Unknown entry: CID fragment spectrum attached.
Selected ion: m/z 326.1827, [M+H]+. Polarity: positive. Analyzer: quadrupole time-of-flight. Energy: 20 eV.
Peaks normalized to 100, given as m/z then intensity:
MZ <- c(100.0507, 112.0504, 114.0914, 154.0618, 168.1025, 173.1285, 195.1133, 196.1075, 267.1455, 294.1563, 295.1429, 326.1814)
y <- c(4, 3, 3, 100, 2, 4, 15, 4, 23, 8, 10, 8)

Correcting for [M+H]+, the parent compound comes out at 326.1827 - 1.0073 = 325.1754 Da.
Formula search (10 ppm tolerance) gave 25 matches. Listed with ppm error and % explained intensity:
C14H23N5O4 +1.3 ppm, 100%
C12H25F2N5OS +2.0 ppm, 98%
C12H20FN9O -6.3 ppm, 100%
Fragment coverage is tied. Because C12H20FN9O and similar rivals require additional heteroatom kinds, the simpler C14H23N5O4 is chosen (+1.3 ppm; RDBE 6).
Formulas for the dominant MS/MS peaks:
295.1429 C13H19N4O4+, loss of methylamine (CH5N)
294.1563 C13H20N5O3+, loss of methanol (CH4O)
267.1455 C12H19N4O3+, loss of C2H5NO
195.1133 C10H15N2O2+, loss of C4H9N3O2
154.0618 C6H8N3O2+, loss of C8H16N2O2
Substructure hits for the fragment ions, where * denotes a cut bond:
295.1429 *C(=O)C1(COC)CCCN1C(=O)CCn1ncn(C)c1=O
294.1563 *CC1(C(=O)NC)CCCN1C(=O)CCn1ncn(C)c1=O
267.1455 *C1(COC)CCCN1C(=O)CCn1ncn(C)c1=O
195.1133 *CCC(=O)N1CCCC1(C*)C(=O)NC
The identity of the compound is CNC(=O)C1(COC)CCCN1C(=O)CCn1ncn(C)c1=O, formula C14H23N5O4.
